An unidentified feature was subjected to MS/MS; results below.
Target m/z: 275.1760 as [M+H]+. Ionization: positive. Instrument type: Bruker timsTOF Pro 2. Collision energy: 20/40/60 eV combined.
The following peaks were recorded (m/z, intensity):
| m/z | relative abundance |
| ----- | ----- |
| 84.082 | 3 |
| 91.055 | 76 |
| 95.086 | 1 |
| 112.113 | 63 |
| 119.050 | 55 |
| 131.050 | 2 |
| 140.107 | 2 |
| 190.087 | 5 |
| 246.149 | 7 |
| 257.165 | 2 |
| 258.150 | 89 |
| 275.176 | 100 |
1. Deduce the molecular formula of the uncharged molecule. C16H22N2O2
2. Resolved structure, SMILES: CC(N)C1CCCN(C(=O)C2COc3ccccc32)C1
